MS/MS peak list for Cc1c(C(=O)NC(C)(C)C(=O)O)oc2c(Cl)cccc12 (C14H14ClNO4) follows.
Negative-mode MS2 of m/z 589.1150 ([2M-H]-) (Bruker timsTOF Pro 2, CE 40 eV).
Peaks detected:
peak_list = [
    (137.017,23,"C8H6Cl-"),
    (165.012,207,"C9H6ClO-"),
    (250.063,141,"C13H13ClNO2-"),
    (294.054,999,"C14H13ClNO4-")
]
CCS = 230.1
